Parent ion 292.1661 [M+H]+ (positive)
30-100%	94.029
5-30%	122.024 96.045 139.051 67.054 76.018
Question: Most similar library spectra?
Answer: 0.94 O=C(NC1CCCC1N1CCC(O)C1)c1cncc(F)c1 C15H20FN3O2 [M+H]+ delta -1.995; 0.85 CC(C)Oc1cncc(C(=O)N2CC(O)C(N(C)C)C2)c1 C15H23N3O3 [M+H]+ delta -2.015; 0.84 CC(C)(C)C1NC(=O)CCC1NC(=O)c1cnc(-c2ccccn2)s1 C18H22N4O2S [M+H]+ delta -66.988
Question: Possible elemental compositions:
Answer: C15H21N3O3 (+1.8 ppm), C14H26ClNO3 (-4.5 ppm), C9H22N7O2P (+5.4 ppm), C8H18FN9O2 (+7.1 ppm); 14 CHNOPSFCl formulas within 10 ppm
Question: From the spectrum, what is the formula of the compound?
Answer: C15H21N3O3
Question: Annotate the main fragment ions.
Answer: 122.024 C6H4NO2+; 96.045 C5H6NO+; 94.029 C5H4NO+
Question: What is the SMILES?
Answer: O=C(NC1CCCC1N1CCC(O)C1)c1cncc(O)c1
Question: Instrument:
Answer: Bruker timsTOF Pro 2
Question: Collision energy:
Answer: 60 eV
Question: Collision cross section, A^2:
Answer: 172.2
